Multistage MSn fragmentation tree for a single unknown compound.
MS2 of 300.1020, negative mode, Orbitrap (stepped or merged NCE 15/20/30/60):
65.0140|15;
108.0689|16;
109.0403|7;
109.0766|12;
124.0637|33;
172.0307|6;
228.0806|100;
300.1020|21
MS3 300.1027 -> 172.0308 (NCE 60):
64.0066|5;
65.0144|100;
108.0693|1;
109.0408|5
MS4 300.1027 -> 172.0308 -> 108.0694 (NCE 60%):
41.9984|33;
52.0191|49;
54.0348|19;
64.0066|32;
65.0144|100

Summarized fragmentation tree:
C12H18N3O4S- -(C6H10NO2)-> C6H8N2O2S- -(O2S)-> C6H8N2-
Adduct: [M-H]-
Formula: C12H19N3O4S
Name: 3-[N-cyclopropyl-2-(propan-2-yl)-1H-imidazole-4-sulfonamido]propanoic acid
Smiles: CC(C)c1ncc(S(=O)(=O)N(CCC(=O)O)C2CC2)[nH]1
